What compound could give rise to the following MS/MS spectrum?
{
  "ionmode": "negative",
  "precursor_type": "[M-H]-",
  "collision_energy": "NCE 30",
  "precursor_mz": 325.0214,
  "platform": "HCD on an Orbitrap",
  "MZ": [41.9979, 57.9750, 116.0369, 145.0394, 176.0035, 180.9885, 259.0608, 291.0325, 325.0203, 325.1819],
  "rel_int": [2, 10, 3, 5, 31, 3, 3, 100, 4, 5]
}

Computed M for [M-H]-: 325.0214 + 1.0073 = 326.0287
Candidates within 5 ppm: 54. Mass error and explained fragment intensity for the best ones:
C13H12FN2O3PS -1.1 ppm, 98%
C15H10N4OS2 -2.8 ppm, 100%
C9H9F3N4O4S -3.0 ppm, 98%
With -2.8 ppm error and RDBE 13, C15H10N4OS2 fits the fragments better than the alternatives.
Assigned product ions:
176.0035 C8H4N2OS-, loss of C7H5N2S
145.0394 C8H5N2O-, loss of C7H4N2S2
116.0369 C7H4N2-, loss of C8H5N2OS2
Substructure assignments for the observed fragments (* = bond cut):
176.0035 *Sc1nc(=O)c2ccccc2[nH]1
145.0394 *c1nc(=O)c2ccccc2[nH]1
Result: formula C15H10N4OS2, SMILES O=c1nc(SCc2cccc3nsnc23)[nH]c2ccccc12
